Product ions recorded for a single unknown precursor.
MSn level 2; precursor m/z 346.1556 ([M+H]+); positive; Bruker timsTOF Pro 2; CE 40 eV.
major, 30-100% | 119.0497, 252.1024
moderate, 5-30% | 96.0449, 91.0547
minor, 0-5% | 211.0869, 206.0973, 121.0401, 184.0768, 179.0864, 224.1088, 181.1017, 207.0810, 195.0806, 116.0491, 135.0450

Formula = C21H19N3O2
Name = 2-methyl-N-({3-[(pyridin-4-yl)carbamoyl]phenyl}methyl)benzamide
Smiles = Cc1ccccc1C(=O)NCc1cccc(C(=O)Nc2ccncc2)c1
